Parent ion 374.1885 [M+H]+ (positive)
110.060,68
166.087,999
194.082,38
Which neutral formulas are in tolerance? C14H30Cl2FN5O (+0.2 ppm), C20H24FN3O3 (+2.8 ppm), C15H25ClFN7O (+5.1 ppm), C15H30F3N3S2 (-5.6 ppm), C10H28N7O6P (-7.1 ppm); 69 CHNOPSFCl formulas within 10 ppm. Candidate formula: C20H24FN3O3. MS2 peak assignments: 194.082 C10H12NO3+; 110.060 C6H8NO+. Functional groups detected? amide, alcohol, aniline nitrogen, benzene ring, pyridine, piperazine, aryl fluoride. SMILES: Cc1ccn(CC(C)(O)C(=O)N2CCN(c3ccccc3F)CC2)c(=O)c1. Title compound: 1-{3-[4-(2-fluorophenyl)piperazin-1-yl]-2-hydroxy-2-methyl-3-oxopropyl}-4-methyl-1,2-dihydropyridin-2-one. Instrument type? Bruker timsTOF Pro 2. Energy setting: 40 eV. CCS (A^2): 180.1.
